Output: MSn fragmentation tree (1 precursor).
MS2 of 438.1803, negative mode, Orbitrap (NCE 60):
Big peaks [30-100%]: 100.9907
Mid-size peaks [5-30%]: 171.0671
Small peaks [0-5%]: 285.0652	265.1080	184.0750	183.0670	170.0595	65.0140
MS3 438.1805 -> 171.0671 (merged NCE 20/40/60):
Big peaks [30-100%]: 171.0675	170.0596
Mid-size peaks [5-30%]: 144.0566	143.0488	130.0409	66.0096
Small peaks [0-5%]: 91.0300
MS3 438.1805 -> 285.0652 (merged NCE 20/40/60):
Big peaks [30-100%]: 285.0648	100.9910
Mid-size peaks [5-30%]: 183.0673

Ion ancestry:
C22H25ClN7O- -(C13H18ClN3O)-> C9H7N4-
C22H25ClN7O- -(C9H15NO)-> C13H10ClN6-
Which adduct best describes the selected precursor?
[M-H]-
Based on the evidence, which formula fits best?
C22H26ClN7O
Identify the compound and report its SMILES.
n1c(N2CCCC(C(=O)N3CCCC3)C2)ccc2[nH]c(C3(n4cc(Cl)cn4)CC3)nc12
